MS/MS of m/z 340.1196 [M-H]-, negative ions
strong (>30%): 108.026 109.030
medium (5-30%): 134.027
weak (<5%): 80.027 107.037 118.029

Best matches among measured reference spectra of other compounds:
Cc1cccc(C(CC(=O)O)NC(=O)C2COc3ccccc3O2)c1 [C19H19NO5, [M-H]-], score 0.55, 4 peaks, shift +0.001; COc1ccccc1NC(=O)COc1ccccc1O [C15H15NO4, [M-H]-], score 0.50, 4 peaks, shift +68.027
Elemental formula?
C19H19NO5
Which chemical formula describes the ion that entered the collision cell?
C19H18NO5-
Top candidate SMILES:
CC1Oc2ccccc2OC1C(=O)NCCc1cccc(C(=O)O)c1
Instrument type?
Bruker timsTOF Pro 2
Which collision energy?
60 eV
Collision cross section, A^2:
182.2
